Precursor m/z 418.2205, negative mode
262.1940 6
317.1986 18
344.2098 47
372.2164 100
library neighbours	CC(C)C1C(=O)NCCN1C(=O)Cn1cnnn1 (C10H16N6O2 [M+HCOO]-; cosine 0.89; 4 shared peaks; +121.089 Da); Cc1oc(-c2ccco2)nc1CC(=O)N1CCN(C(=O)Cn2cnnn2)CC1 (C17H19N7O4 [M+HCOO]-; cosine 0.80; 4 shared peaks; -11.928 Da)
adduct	[M+HCOO]-
candidate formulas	C18H27N7O2 (-0.9 ppm), C23H29F2NO (+1.5 ppm), C20H36ClNOS (+4.5 ppm), C17H32ClN5O2 (-5.8 ppm), C21H31N3OS (+9.4 ppm); 39 CHNOPSFCl formulas within 10 ppm
formula	C18H27N7O2
fragments	372.2164 C18H26N7O2-, 262.1940 C15H24N3O-
rdbe	9
smiles	O=C(Cn1cnnn1)N1CCCC(Cc2nc(C3CCCCCC3)no2)C1
instrument	Bruker timsTOF Pro 2
collision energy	20 eV
ccs	207.0
